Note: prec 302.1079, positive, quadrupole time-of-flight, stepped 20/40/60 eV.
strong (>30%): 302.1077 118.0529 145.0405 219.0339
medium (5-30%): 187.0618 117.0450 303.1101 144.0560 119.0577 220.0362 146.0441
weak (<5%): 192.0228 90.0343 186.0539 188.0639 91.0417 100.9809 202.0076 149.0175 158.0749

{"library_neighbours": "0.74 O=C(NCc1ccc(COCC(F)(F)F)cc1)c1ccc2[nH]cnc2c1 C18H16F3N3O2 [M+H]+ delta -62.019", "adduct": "[M+H]+", "candidate_formulas": "C12H20N3O2PS (-2.5 ppm), C14H15N5OS (+3.0 ppm), C12H17FN3O3P (+4.9 ppm), C10H21ClFN3O2S (-6.9 ppm), C8H15ClF3N7 (-7.7 ppm); 37 CHNOPSFCl formulas within 10 ppm", "formula": "C14H15N5OS", "fragments": "145.0405 C8H5N2O+; 144.0560 C8H6N3+; 118.0529 C7H6N2+; 117.0450 C7H5N2+", "name": "N-(3-tert-butyl-1,2,4-thiadiazol-5-yl)-1H-1,3-benzodiazole-5-carboxamide", "smiles": "CC(C)(C)c1nsc(NC(=O)c2ccc3[nH]cnc3c2)n1"}
